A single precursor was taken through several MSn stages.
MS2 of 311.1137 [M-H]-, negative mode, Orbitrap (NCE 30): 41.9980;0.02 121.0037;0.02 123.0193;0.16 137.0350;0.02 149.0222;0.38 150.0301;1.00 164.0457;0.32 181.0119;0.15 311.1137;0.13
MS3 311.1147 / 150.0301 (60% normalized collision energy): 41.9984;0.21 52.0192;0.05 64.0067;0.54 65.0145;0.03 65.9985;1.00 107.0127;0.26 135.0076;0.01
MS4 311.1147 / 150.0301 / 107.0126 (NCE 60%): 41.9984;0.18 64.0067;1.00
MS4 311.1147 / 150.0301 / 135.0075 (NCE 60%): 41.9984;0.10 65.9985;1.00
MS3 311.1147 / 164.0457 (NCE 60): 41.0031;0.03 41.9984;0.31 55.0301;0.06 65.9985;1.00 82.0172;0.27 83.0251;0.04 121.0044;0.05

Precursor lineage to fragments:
C16H15N4O3-, minus C10H11NO gives C6H4N3O2-, minus C2H3O gives C4HN3O-
C16H15N4O3-, minus C10H11NO gives C6H4N3O2-, minus CH3 gives C5HN3O2-
C16H15N4O3-, minus C9H9NO gives C7H6N3O2-
{"formula": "C16H16N4O3", "smiles": "n1(CC(=O)Nc2ccc(CC)cc2)cnc2onc(C)c2c1=O", "name": "N-(4-ETHYLPHENYL)-2-{3-METHYL-4-OXO-4H,5H-[1,2]OXAZOLO[5,4-D]PYRIMIDIN-5-YL}ACETAMIDE"}
